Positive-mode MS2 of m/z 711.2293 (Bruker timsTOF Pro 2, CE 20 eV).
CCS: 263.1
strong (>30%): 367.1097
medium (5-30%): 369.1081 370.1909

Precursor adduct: [2M+Na]+
Neutral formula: C18H20N2O3S
